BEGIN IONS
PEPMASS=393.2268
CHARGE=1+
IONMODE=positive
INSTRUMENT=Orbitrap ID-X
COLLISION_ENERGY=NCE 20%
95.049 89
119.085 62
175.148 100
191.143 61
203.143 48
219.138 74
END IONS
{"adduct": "[M+H-H2O]+", "neutral_mass": "410.2305", "candidate_formulas": "C22H34O7 (-0.9 ppm), C17H35ClN4O5 (+1.2 ppm), C22H38Cl2F2 (-4.3 ppm); 36 CHNOPSFCl formulas within 5 ppm", "formula": "C22H34O7", "precursor_ion": "C22H33O6+", "rdbe": "6", "class": "Lipids and lipid-like molecules / Prenol lipids", "name": "Isoforskolin", "smiles": "C=CC1(C)CC(=O)C2(O)C(C)(O1)C(O)C(OC(C)=O)C1C(C)(C)CCC(O)C12C", "reported_from": "Excoecaria cochinchinensis"}
